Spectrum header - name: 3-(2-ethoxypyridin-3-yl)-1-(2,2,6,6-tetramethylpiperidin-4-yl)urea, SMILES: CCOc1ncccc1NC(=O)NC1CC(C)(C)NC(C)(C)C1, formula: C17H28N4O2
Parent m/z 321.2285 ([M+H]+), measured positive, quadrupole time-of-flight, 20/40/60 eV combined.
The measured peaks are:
<masses>81.0710 84.0819 93.0462 111.0562 123.1177 137.0353 139.0874 140.1440 157.1708 165.0666 182.0931 183.1497 208.1089 248.1398 304.2024 321.2290</masses>
<heights>55 249 23 84 130 66 80 51 100 22 58 30 20 192 58 1000</heights>
